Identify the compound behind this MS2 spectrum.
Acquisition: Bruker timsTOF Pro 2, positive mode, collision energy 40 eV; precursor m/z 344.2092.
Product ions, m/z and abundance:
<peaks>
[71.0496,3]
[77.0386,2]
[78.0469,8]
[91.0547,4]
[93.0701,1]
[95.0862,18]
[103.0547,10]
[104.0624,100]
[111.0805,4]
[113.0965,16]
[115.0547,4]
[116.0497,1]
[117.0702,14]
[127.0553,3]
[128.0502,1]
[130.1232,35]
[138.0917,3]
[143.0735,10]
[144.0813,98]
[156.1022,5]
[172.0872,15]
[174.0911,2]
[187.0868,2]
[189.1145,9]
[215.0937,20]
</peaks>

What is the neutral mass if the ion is [M+H]+? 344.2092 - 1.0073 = 343.2019 Da.
Formula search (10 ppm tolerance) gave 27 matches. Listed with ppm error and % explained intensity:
C9H27FN9O2P +2.9 ppm, 84%
C18H25N5O2 +3.2 ppm, 99%
C13H23F2N9 -7.4 ppm, 76%
Final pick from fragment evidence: C18H25N5O2, at +3.2 ppm, RDBE 9.
Product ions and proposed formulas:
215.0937 C11H11N4O+, loss of C7H15NO
189.1145 C10H13N4+, loss of C8H13NO2
172.0872 C10H10N3+, loss of C8H16N2O2
130.1232 C7H16NO+, loss of C11H10N4O
113.0965 C7H13O+, loss of C11H13N5O
104.0624 C8H8+, loss of C10H18N5O2
103.0547 C8H7+, loss of C10H19N5O2
95.0862 C7H11+, loss of C11H15N5O2
78.0469 C6H6+, loss of C12H20N5O2
Assign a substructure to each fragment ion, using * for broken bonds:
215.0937 *C(=O)NC(C)c1ccc(-n2ccnn2)cc1
189.1145 *NC(C)c1ccc(-n2ccnn2)cc1
172.0872 *C(C)c1ccc(-n2ccnn2)cc1
130.1232 *NCCC1CCCCO1
Best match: C1CCC(CCNC(=O)NC(C)c2ccc(-n3ccnn3)cc2)OC1 [C18H25N5O2]
